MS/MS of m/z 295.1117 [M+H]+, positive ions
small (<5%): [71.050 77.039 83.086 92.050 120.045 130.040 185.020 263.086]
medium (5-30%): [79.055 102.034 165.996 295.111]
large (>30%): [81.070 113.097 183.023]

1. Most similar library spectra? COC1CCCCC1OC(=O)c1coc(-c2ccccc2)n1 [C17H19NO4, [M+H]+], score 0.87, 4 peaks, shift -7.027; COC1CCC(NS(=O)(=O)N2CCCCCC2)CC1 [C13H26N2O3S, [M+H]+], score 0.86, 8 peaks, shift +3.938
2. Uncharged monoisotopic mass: 294.1038
3. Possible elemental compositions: C14H16ClFN4 (-1.1 ppm), C14H18N2O3S (+2.1 ppm), C12H15FN6S (-6.4 ppm); 37 CHNOPSFCl formulas within 10 ppm
4. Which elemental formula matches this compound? C14H18N2O3S
5. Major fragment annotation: 183.023 C7H7N2O2S+; 113.097 C7H13O+; 81.070 C6H9+
6. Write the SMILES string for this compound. COC1CCCCC1NS(=O)(=O)c1ccccc1C#N
7. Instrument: Bruker timsTOF Pro 2
8. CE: 20/40/60 eV combined
9. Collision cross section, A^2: 159.8
